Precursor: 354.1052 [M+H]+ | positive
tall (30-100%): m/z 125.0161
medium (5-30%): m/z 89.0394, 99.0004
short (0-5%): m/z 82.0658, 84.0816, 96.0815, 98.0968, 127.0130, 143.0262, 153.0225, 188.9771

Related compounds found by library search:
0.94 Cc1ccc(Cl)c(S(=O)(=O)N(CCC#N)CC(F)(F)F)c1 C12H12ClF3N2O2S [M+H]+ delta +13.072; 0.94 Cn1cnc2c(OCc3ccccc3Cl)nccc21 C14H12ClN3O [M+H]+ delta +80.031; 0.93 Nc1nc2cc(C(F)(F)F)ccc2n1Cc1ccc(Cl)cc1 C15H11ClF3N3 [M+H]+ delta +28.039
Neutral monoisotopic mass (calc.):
353.0965
Which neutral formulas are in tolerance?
C14H16F5N3S (-1.7 ppm), C16H20ClN3O2S (+4.1 ppm), C10H20F4N3O2PS (+8.3 ppm), C18H21Cl2NO2 (+8.5 ppm); 97 CHNOPSFCl formulas within 10 ppm
What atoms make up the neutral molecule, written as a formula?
C16H20ClN3O2S
Proposed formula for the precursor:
C16H21ClN3O2S+
Output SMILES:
Cc1ccc(S(=O)(=O)N2CCC(Cn3cccn3)CC2)cc1Cl
Instrument:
Bruker timsTOF Pro 2
CE:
60 eV
